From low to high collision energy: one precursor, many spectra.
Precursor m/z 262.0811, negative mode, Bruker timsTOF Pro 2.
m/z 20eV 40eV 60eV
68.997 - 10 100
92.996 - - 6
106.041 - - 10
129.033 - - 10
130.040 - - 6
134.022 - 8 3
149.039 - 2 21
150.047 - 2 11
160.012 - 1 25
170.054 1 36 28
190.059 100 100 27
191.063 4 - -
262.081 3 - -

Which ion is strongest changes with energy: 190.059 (C7H7F3N3-) at the low end, 68.997 (CF3-) at the high end.
adduct	[M-H]-
fragments	190.059 C7H7F3N3-; 170.054 C7H6F2N3-; 150.047 C7H5FN3-; 68.997 CF3-
formula	C10H12F3N3O2
smiles	Cc1cc(C(F)(F)F)nc(N(C)CCC(=O)O)n1
name	3-{methyl[4-methyl-6-(trifluoromethyl)pyrimidin-2-yl]amino}propanoic acid
